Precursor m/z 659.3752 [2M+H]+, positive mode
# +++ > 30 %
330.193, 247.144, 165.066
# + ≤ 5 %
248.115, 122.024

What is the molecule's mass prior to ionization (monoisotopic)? 329.1852. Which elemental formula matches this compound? C17H23N5O2. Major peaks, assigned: 330.193 C17H24N5O2+, 247.144 C14H19N2O2+, 165.066 C8H9N2O2+. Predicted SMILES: Cc1nncn1CCNC(=O)c1ccnc(OC2CCCCC2)c1. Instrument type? Bruker timsTOF Pro 2. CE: stepped 20/40/60 eV. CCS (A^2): 248.8.
